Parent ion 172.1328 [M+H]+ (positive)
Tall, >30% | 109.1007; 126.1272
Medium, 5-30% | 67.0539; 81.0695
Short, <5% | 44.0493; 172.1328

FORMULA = C9H17NO2
GROUPS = carboxylic acid; primary amine
SMILES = C1(C(C)(N)C(=O)O)CCCCC1
NAME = 2-amino-2-cyclohexylpropanoic acid
INSTRUMENT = Orbitrap ID-X
COLLISION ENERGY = NCE 30%
